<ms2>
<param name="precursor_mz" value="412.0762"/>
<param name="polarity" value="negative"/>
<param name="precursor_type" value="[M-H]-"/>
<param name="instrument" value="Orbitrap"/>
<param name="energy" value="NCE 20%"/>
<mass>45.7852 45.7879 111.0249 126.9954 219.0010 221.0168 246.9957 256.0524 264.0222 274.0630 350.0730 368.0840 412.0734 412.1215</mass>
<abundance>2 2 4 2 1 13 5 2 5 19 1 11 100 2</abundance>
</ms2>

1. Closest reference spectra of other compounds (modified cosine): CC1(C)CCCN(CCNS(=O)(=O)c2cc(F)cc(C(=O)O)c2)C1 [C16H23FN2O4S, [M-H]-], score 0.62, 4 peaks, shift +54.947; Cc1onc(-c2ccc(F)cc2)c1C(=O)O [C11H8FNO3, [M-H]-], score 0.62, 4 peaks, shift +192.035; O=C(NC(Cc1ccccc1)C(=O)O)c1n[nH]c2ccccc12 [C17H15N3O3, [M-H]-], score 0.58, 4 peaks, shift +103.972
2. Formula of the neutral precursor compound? C22H17ClFNO4
3. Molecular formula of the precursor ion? C22H16ClFNO4-
4. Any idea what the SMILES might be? CC(NC(=O)c1cc(Cl)ccc1Oc1ccc(F)cc1)c1ccc(C(=O)O)cc1
